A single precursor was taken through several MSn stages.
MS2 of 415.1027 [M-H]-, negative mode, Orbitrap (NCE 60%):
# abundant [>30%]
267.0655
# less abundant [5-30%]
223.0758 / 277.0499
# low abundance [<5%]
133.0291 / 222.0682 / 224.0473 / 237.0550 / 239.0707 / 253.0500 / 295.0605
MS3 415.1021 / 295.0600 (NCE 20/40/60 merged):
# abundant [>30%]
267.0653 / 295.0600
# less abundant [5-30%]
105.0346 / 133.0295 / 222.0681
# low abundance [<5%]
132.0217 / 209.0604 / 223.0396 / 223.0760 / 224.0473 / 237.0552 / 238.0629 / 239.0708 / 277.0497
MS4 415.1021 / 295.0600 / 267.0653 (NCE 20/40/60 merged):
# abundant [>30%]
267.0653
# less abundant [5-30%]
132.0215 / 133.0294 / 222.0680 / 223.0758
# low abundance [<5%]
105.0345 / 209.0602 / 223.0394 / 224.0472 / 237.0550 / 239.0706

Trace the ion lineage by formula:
C21H19O9-, minus C4H8O4 gives C17H11O5-, minus CO gives C16H11O4-
formula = C21H20O9
smiles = O=c1c(-c2ccc(O)cc2)coc2c(C3OC(CO)C(O)C(O)C3O)c(O)ccc12
name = Puerarin
main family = Fabaceae
